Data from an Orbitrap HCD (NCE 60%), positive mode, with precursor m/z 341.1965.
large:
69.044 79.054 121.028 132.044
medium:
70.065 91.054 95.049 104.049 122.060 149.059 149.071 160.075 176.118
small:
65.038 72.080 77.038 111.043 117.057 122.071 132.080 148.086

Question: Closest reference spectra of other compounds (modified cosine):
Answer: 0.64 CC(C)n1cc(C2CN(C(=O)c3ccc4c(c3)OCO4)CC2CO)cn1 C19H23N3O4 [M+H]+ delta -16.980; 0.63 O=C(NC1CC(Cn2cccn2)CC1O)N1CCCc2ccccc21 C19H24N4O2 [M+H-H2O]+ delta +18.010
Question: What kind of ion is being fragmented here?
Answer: [M+H]+
Question: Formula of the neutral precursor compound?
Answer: C19H24N4O2
Question: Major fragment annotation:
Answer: 160.075 C10H10NO+, 132.044 C8H6NO+, 121.028 C7H5O2+, 79.054 C6H7+, 69.044 C3H5N2+
Question: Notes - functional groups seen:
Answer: amide; alcohol; pyridine; pyrazole
Question: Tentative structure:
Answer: O=C(NC1CC(Cn2cccn2)CC1O)c1ccc(C2CCC2)nc1
